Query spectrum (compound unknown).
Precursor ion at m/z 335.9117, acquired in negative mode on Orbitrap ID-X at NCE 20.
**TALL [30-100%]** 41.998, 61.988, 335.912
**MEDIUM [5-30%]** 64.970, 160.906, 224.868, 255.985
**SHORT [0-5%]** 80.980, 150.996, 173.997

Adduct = [M-H]-
Neutral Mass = 336.9190
Precursor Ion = C8H7BrN3O3S2-
Neutral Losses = BrH (hydrogen bromide) to 255.985
Formula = C8H8BrN3O3S2
Rdbe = 6
Smiles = Cc1noc(CNS(=O)(=O)c2ccc(Br)s2)n1
